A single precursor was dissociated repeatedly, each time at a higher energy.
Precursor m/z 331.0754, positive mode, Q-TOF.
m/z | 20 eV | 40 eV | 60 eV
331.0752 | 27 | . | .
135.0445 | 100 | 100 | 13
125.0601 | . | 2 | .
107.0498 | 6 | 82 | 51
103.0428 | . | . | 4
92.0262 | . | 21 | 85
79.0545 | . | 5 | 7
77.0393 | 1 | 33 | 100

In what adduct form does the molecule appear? [M+H]+
Identify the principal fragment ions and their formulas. 107.0498 C7H7O+, 92.0262 C6H4O+, 77.0393 C6H5+
State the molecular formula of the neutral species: C16H14N2O4S
Structural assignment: COc1cccc(-c2nc(-c3ccc(S(C)(=O)=O)cc3)no2)c1
Record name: 3-(4-methanesulfonylphenyl)-5-(3-methoxyphenyl)-1,2,4-oxadiazole
